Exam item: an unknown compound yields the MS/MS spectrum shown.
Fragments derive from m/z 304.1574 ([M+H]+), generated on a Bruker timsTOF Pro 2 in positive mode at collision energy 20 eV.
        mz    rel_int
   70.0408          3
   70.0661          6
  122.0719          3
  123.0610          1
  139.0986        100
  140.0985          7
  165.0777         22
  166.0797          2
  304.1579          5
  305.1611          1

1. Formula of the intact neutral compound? C15H18FN5O
2. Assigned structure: O=C(NCCc1ccc(F)cc1)N1CCCC1c1nc[nH]n1
